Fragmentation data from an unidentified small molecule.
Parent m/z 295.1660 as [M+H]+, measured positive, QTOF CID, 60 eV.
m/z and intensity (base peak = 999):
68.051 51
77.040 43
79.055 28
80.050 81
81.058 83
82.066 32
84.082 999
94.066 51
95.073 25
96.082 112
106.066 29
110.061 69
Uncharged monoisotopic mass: 294.1580. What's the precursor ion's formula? C15H23N2O4+. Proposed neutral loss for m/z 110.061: C9H15NO3. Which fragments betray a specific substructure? 84.082 = tetrahydropyridinium (piperidine type). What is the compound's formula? C15H22N2O4. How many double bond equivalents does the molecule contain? 6. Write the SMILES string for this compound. Cc1noc(C)c1CC(C)C(=O)N1CCCCC1C(=O)O.
